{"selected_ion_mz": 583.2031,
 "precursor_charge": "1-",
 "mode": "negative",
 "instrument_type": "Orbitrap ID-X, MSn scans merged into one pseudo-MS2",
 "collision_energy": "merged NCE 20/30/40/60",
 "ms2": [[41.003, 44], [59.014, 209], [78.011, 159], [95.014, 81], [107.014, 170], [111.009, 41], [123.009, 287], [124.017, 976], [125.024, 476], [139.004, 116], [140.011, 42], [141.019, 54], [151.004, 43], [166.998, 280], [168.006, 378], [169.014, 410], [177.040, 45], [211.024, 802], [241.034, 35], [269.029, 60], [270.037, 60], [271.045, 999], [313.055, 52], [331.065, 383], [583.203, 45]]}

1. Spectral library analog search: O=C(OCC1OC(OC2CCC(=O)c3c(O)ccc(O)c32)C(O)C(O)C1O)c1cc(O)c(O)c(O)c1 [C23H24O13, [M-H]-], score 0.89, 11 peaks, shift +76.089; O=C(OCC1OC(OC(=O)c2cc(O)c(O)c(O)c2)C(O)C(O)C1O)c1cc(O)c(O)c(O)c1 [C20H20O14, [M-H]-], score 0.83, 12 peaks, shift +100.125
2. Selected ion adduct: [M-H]-
3. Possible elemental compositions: C27H36O14 (-0.2 ppm), C20H42ClFN4O8S2 (-2.2 ppm), C17H36F3N8O7PS (-2.3 ppm), C21H40ClF2N2O10P (+4.6 ppm); 337 CHNOPSFCl formulas within 5 ppm
4. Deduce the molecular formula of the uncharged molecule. C27H36O14
5. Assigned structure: O=C1C(C)(C)C(=O)C(=CC(C)(C)O)C(O)(OC2OC(COC(=O)c3cc(O)c(O)c(O)c3)C(O)C(O)C2O)C1(C)C
